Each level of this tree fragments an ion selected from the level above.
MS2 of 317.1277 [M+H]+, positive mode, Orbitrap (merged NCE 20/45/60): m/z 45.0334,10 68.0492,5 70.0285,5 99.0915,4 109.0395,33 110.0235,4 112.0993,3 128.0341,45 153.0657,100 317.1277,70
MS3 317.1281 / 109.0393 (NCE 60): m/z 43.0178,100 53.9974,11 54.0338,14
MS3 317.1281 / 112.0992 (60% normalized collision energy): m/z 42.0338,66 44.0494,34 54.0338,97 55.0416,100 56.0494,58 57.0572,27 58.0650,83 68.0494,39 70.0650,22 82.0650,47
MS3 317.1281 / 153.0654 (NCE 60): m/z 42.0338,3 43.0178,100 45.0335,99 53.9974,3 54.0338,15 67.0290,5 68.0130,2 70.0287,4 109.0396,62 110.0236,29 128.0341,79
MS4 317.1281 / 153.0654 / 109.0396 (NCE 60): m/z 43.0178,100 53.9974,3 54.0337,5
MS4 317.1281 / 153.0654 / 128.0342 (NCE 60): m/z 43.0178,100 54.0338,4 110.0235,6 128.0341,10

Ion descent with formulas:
C12H21N4O4S+, minus C7H16N2O3S gives C5H5N2O+
C12H21N4O4S+, minus C6H9N2O4S gives C6H12N2+
C12H21N4O4S+, minus C5H12N2O2S gives C7H9N2O2+, minus C2H4O gives C5H5N2O+
- What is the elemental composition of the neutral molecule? C12H20N4O4S
- Structure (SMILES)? C(=O)(NCCN1CCN(S(C)(=O)=O)CC1)c1cc(C)on1
